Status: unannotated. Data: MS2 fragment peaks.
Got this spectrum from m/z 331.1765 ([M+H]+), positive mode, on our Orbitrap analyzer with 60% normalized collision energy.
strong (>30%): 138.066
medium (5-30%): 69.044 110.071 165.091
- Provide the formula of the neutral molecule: C17H22N4O3
- Deduced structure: COc1cc2c(cc1OC)CN(C(=O)Nc1cc(C)nn1C)CC2
